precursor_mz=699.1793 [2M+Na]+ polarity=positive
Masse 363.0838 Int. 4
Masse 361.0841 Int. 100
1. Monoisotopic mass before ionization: 338.0946
2. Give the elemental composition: C15H16ClFN4O2
3. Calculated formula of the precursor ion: C30H32Cl2F2N8NaO4+
4. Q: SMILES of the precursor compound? Cc1nn(CC(=O)N2CCCc3c(F)ccc(Cl)c32)c(=O)n1C
5. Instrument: Bruker timsTOF Pro 2
6. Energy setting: 60 eV
7. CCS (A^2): 251.8
